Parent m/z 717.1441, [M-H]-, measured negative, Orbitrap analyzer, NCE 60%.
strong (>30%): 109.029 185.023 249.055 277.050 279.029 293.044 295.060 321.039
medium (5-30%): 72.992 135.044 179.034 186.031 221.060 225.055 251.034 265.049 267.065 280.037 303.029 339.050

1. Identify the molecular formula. C36H30O16
2. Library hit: Salvianolic acid E
3. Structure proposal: c1(O)ccc(C=C(C(=O)OC(Cc2ccc(O)c(O)c2)C(=O)O)c2c(C=CC(=O)OC(Cc3ccc(O)c(O)c3)C(=O)O)ccc(O)c2O)cc1O
